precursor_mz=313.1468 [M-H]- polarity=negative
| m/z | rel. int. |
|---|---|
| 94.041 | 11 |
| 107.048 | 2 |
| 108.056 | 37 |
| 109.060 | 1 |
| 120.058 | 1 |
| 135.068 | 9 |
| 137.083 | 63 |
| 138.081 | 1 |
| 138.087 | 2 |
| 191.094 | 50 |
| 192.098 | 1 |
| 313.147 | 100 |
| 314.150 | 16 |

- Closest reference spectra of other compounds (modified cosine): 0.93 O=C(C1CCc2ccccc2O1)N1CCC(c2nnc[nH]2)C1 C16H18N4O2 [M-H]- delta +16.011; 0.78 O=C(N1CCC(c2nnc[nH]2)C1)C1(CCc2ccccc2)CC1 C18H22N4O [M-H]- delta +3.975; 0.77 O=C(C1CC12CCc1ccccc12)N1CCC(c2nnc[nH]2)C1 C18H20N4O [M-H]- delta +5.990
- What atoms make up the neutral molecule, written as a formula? C17H19FN4O
- Give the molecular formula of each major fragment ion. 191.094 C9H11N4O-; 137.083 C6H9N4-; 108.056 C5H6N3-
- Which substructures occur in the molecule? amide, benzene ring, pyrrolidine, aryl fluoride
- 2D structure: O=C(C1CCC1c1ccc(F)cc1)N1CCC(c2nnc[nH]2)C1
- Structure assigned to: 3-{1-[2-(4-fluorophenyl)cyclobutanecarbonyl]pyrrolidin-3-yl}-4H-1,2,4-triazole
- Instrument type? Bruker timsTOF Pro 2
- Collision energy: 20/40/60 eV combined
- CCS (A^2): 197.2
